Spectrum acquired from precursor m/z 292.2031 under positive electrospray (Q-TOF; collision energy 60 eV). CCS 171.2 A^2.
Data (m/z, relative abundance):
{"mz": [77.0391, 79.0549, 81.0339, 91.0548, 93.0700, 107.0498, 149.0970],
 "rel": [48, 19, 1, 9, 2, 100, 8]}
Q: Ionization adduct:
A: [M+H]+
Q: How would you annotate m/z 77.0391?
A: C6H5+
Q: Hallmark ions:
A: 91.0548 = benzyl/tropylium; 77.0391 = phenyl
Q: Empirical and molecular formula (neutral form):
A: C16H25N3O2
Q: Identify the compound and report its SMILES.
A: CCCOc1cccc(CN2CCCN(C(N)=O)CC2)c1
Q: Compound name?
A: 4-[(3-propoxyphenyl)methyl]-1,4-diazepane-1-carboxamide
